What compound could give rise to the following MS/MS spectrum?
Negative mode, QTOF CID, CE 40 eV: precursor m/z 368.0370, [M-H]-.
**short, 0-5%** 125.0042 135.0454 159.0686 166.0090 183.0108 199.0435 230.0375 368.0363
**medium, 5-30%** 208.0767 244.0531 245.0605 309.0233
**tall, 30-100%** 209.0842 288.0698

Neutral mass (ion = [M-H]-): 368.0370 + 1.0073 = 369.0443 Da.
Taking C16H16ClNO5S from the 148 candidates at 10 ppm (+1.4 ppm error, RDBE 9).
Working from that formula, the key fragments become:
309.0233 C14H12ClNO3S-, loss of C2H3O2
288.0698 C15H14NO3S-, loss of CHClO2
199.0435 C9H11O3S-, loss of C7H4ClNO2
Give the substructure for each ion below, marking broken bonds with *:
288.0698 *c1ccc(NS(=O)(=O)c2cc(C)c(OC)cc2C)cc1*
199.0435 *S(=O)(=O)c1cc(C)c(OC)cc1C
Hence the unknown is COc1cc(C)c(S(=O)(=O)Nc2ccc(Cl)c(C(=O)O)c2)cc1C, corresponding to C16H16ClNO5S.
